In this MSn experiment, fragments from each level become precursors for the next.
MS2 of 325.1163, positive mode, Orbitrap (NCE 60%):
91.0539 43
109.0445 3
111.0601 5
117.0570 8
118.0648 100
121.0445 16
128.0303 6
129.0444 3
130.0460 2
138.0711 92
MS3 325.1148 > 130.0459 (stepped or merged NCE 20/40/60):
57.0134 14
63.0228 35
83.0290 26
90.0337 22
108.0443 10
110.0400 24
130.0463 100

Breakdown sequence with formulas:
C16H16F3N2O2+ -(C10H10FNO2)-> C6H6F2N+
ADDUCT	[M+H]+
FORMULA	C16H15F3N2O2
SMILES	COC(CNC(=O)Nc1c(F)cccc1F)c1cccc(F)c1
